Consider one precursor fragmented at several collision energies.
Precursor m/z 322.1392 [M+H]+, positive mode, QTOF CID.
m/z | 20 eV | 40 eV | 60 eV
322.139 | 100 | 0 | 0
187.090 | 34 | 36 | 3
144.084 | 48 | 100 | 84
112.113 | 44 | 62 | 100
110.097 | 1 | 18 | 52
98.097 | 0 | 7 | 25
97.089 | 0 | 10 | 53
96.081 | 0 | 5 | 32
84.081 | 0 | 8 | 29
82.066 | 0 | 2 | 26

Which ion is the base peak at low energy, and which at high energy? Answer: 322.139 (C16H21FN3OS+) and 112.113 (C7H14N+), respectively.
{"fragments": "144.084 C7H14NS+, 112.113 C7H14N+, 110.097 C7H12N+, 98.097 C6H12N+, 97.089 C6H11N+, 96.081 C6H10N+, 84.081 C5H10N+, 82.066 C5H8N+", "formula": "C16H20FN3OS", "smiles": "CN1CCCC(CSc2nnc(Cc3ccccc3F)o2)C1"}
